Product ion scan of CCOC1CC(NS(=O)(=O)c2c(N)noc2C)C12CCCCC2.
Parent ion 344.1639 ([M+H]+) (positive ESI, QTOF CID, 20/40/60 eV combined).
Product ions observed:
MZ = [67.0558, 77.0394, 79.0545, 91.0541, 93.0704, 97.0655, 108.0812, 121.1015, 137.1194, 139.1128, 178.0282, 344.1615]
abundance = [6, 17, 34, 10, 37, 6, 7, 100, 28, 9, 16, 8]
Collision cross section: 272.3
